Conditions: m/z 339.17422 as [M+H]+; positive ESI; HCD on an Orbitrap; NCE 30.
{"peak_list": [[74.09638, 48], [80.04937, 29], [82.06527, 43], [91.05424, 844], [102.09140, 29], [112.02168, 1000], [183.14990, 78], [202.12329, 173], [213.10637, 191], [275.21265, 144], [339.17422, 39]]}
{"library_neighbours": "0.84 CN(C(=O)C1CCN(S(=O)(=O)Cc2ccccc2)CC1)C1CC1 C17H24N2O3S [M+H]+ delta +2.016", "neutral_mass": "338.1664", "candidate_formulas": "C17H26N2O3S (+1.6 ppm), C15H31O4PS (-3.3 ppm), C22H23FO2 (-3.7 ppm); 24 CHNOPSFCl formulas within 5 ppm", "formula": "C17H26N2O3S", "fragments": "213.10637 C10H17N2OS+, 112.02168 C5H6NS+, 91.05424 C7H7+", "rdbe": "6", "smiles": "CCN(CC)C(=O)C1CCN(S(=O)(=O)Cc2ccccc2)CC1"}
